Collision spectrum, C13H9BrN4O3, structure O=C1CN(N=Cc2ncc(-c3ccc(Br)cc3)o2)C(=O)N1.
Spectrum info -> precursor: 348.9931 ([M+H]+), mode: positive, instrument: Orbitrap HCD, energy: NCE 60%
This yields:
94.0398, 54; 107.0491, 10; 117.0572, 12; 142.0527, 11; 144.0683, 10; 145.0520, 11; 170.0713, 12; 179.9572, 100; 182.9442, 29; 193.9602, 30; 199.0746, 19; 223.9714, 15
